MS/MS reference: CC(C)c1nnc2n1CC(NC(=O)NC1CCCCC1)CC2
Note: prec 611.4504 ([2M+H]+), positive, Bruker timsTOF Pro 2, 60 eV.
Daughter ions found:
164.1195|9 C9H14N3+ / 165.1162|5 / 181.1463|6 C9H17N4+ / 207.1248|100 C10H15N4O+ / 224.1506|16 C10H18N5O+ / 306.2294|74 C16H28N5O+.
